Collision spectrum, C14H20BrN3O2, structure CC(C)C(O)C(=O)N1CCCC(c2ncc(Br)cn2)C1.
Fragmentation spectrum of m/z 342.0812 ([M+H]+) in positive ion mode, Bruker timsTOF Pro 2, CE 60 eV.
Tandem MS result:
[131.0598, 13]
[170.9560, 11]
[171.9637, 14]
[184.9712, 42]
[195.9640, 13]
[196.9715, 15]
[197.9786, 14]
[198.9902, 6]
[208.9705, 23]
[209.9786, 10]
[213.0029, 100]
[225.0038, 8]
Collision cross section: 168.3
